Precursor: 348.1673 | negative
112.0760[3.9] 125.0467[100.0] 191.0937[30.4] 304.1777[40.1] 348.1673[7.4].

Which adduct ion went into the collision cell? [M-H]-
What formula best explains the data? C16H23N5O4
Which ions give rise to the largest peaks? 304.1777 C15H22N5O2-; 191.0937 C9H11N4O-; 125.0467 C4H5N4O-
Please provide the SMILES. CC1(C)CC1(C(=O)O)C(=O)N1CCC(n2cnc(C(N)=O)c2N)CC1
Instrument: Bruker timsTOF Pro 2
Which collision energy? 20 eV
Collision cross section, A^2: 193.5
